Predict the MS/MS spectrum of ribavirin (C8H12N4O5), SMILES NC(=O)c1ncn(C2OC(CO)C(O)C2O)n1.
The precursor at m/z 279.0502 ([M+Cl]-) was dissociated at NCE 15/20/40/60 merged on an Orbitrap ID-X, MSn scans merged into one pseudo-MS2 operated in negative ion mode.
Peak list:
moderate (5–30 %):
41.014 177.018 243.071
intense (> 30 %):
41.998 68.025 111.031 279.049
